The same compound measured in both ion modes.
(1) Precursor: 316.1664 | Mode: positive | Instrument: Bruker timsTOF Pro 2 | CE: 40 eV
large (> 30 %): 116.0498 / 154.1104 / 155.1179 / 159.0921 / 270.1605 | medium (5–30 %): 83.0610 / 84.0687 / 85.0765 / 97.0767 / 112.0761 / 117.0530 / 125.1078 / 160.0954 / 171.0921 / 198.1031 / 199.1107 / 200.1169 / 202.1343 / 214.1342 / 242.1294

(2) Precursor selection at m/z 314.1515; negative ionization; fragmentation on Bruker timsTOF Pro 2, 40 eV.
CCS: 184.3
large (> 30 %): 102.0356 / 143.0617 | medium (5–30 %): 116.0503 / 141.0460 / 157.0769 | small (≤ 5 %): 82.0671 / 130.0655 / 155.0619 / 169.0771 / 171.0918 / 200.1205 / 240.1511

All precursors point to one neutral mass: 315.1591 from 316.1664 as [M+H]+; 315.1588 from 314.1515 as [M-H]-.
{"formula": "C17H21N3O3", "fragments": "from the [M+H]+ precursor, 270.1605 C16H20N3O+; 159.0921 C10H11N2+; 155.1179 C8H15N2O+; 154.1104 C8H14N2O+; 116.0498 C8H6N+", "smiles": "N#Cc1cccc(CN2CCN(C3(C(=O)O)CCOC3)CC2)c1"}
